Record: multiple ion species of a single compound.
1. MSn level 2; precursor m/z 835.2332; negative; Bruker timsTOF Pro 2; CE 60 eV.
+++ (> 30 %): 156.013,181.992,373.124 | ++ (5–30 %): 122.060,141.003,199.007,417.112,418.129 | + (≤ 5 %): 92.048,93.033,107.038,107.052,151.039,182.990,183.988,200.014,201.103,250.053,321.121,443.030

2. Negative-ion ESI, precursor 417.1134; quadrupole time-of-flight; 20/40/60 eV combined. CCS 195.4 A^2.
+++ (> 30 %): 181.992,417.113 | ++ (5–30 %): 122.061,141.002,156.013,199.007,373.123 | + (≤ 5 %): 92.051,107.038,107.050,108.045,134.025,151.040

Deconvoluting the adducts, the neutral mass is 418.1202 from 835.2332 as [2M-H]-; 418.1207 from 417.1134 as [M-H]-.
Suggest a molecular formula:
C20H22N2O6S
Key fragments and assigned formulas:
from the [2M-H]- precursor, 199.007 C8H7O4S-; 181.992 C7H4NO3S-; 156.013 C6H6NO2S-; 141.003 C6H5O2S-; 122.060 C7H8NO-
Candidate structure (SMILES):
COC(=O)c1ccccc1S(=O)(=O)N1CCC(C(=O)Nc2cccc(O)c2)CC1
